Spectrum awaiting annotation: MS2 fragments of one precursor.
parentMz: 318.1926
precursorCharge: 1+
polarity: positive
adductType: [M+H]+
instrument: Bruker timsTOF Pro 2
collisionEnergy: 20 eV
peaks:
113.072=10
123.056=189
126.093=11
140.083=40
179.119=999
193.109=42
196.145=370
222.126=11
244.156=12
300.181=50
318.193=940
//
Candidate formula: C16H23N5O2. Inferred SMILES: C1C(Cc2nnc(CC)o2)CCC1NC(=O)c1n[nH]c(C)c1C.
